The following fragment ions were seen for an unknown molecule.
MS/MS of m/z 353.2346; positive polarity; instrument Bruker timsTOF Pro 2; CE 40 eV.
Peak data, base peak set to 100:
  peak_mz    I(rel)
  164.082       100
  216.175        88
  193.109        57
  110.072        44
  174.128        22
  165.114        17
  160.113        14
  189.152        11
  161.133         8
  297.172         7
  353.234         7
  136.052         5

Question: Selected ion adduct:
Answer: [M+H]+
Question: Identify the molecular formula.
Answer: C21H28N4O
Question: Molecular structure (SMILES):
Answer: Cn1cc(N2CCC(N3CCc4ccc(C(C)(C)C)cc4C3)C2=O)cn1
Question: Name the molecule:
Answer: 3-(7-tert-butyl-1,2,3,4-tetrahydroisoquinolin-2-yl)-1-(1-methyl-1H-pyrazol-4-yl)pyrrolidin-2-one
